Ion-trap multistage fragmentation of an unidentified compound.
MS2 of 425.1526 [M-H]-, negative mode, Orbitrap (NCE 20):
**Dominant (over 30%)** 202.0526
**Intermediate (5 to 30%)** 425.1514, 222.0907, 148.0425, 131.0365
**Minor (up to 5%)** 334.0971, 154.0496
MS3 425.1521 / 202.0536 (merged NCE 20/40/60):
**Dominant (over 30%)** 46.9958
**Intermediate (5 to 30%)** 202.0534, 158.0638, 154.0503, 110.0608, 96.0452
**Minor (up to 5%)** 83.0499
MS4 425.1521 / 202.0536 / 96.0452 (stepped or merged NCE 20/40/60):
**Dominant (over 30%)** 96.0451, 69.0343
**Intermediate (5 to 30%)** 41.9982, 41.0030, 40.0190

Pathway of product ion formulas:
C23H25N2O4S-, minus C15H13NO gives C8H12NO3S-, minus C3H6O2S gives C5H6NO-
- Formula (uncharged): C23H26N2O4S
- Structure, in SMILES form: CSCCC(NC(=O)CCn1ccc2ccc(OCc3ccccc3)cc21)C(=O)O
